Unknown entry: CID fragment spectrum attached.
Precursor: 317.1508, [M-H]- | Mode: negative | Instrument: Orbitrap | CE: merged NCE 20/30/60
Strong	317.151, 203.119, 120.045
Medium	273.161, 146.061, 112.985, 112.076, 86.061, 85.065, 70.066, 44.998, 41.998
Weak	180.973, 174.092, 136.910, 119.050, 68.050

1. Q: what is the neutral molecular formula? C17H22N2O4
2. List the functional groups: carboxylic acid; amide; benzene ring
3. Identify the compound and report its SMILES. CC(C)C(=O)N1CCCN(C(=O)c2cccc(C(=O)O)c2)CC1
